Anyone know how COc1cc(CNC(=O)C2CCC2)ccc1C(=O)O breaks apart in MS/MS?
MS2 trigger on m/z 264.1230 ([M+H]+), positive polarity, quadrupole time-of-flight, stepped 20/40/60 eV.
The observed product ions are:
intense [above 30% of base peak]:
137.0602 [C8H9O2+]	165.0557 [C9H9O3+]	246.1129 [C14H16NO3+]
moderate [5-30%]:
94.0415 [C6H6O+]	122.0367 [C7H6O2+]	135.0440 [C8H7O2+]	218.0820 [C12H12NO3+]	264.1236 [C14H18NO4+]
faint [below 5%]:
77.0388 [C6H5+]	91.0547 [C7H7+]	105.0341 [C7H5O+]	119.0494 [C8H7O+]	134.0609 [C8H8NO+]	164.0709 [C9H10NO2+]
Ion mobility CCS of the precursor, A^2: 166.3
